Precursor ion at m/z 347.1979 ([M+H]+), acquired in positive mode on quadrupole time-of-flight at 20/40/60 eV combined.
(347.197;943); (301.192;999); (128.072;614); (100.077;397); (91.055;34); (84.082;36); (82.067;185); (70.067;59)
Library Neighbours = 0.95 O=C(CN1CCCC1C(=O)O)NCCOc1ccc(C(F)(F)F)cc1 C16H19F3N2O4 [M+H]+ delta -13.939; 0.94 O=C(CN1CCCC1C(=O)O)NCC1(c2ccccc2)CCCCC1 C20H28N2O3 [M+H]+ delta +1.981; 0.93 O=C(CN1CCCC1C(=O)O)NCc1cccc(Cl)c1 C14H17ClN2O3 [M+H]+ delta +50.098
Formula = C19H26N2O4
Fragments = 301.192 C18H25N2O2+, 128.072 C6H10NO2+, 100.077 C5H10NO+
Diagnostic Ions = 70.067 = pyrrolinium (proline/pyrrolidine immonium)
Smiles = O=C(CN1CCCC1C(=O)O)NCC1(c2ccccc2)CCOCC1
